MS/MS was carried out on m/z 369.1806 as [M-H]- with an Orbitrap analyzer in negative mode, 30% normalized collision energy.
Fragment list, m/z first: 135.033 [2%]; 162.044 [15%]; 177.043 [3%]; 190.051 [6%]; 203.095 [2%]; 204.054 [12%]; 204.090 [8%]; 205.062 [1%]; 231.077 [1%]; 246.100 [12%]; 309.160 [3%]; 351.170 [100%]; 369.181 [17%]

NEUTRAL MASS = 370.1893
PRECURSOR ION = C21H25N2O4-
NEUTRAL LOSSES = H2O (water) to 351.170
FORMULA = C21H26N2O4
GROUPS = lactam, phenol, alcohol, secondary amine, benzene ring
SMILES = Cc1ccccc1CC(C)(C)NCC(O)c1ccc(O)c2c1OCC(=O)N2
